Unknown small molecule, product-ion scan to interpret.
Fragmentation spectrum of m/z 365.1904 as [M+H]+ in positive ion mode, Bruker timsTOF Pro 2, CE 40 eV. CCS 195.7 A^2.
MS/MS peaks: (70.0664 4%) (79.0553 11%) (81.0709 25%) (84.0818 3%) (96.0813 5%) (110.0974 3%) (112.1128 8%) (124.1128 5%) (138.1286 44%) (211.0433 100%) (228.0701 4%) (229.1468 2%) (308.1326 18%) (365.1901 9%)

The [M+H]+ assignment implies a neutral mass of 365.1904 - 1.0073 = 364.1831 Da.
formula_candidates=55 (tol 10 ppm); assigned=C19H28N2O3S; error=+2.9 ppm; rdbe=7
Main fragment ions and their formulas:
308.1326 C16H22NO3S+, loss of C3H7N
211.0433 C10H11O3S+, loss of C9H18N2
138.1286 C9H16N+, loss of C10H13NO3S
81.0709 C6H9+, loss of C13H20N2O3S
79.0553 C6H7+, loss of C13H22N2O3S
Identified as N-[(1-cyclopropylpiperidin-2-yl)methyl]-4-ethyl-3-methanesulfonylbenzamide (C19H28N2O3S); SMILES: CCc1ccc(C(=O)NCC2CCCCN2C2CC2)cc1S(C)(=O)=O
